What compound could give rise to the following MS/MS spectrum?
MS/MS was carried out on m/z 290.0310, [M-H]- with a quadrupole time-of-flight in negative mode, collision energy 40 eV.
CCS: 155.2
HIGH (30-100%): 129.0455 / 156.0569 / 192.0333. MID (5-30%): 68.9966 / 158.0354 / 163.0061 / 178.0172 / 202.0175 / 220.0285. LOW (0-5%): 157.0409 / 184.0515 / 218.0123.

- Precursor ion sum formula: C11H8ClF3N3O-
- What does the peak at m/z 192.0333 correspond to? C9H7ClN3-
- Name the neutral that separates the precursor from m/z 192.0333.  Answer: C2HF3O
- Best-fit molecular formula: C11H9ClF3N3O
- In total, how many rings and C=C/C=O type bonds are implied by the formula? 7
- Structure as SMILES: OC(CNc1ccc2cc(Cl)cnc2n1)C(F)(F)F
